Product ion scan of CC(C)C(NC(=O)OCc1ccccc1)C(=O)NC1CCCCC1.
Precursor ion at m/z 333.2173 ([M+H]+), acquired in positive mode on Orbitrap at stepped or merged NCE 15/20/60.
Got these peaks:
strong (>30%): 91.054
medium (5-30%): 289.228 100.112 162.128 333.218
weak (<5%): 190.159
